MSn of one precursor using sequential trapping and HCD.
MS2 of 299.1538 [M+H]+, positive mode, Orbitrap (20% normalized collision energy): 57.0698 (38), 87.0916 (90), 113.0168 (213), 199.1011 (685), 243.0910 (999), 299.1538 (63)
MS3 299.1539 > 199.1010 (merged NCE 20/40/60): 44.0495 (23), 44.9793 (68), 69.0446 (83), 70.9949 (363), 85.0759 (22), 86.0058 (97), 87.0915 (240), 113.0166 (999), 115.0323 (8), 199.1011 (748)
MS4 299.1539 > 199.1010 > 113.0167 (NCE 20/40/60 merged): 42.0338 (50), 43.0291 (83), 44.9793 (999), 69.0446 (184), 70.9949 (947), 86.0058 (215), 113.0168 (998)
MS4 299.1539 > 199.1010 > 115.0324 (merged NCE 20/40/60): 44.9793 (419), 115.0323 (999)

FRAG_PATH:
C13H23N4O2S+ -(C5H8O2)-> C8H15N4S+ -(C4H10N2)-> C4H5N2S+
C13H23N4O2S+ -(C5H8O2)-> C8H15N4S+ -(C4H8N2)-> C4H7N2S+
- Formula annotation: C13H22N4O2S
- Give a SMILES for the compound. CC(C)(C)OC(=O)N1CCN(Cc2csc(N)n2)CC1
